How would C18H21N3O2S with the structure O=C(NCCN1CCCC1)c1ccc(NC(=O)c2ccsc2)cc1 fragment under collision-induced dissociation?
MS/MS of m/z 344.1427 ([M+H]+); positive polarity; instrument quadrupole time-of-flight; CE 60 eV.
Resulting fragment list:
Intense [over 30%]: 110.9902 [C5H3OS+]
Moderate [5 to 30%]: 82.9952 [C4H3S+] 120.0446 [C7H6NO+] 121.0286 163.0870 [C9H11N2O+]
Faint [up to 5%]: 93.0338 98.0967 [C6H12N+] 164.0711 230.0269 [C12H8NO2S+]
Ion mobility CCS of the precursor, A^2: 193.2
